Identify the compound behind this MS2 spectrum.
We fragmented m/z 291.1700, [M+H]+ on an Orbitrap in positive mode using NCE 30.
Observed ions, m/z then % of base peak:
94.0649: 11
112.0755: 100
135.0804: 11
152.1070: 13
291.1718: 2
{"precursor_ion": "C16H23N2O3+", "formula": "C16H22N2O3", "rdbe": "7", "groups": "amide, methoxy, secondary amine, benzene ring, pyrrolidine", "smiles": "COc1cccc(CCNC(=O)C2CC3OCCC3N2)c1"}
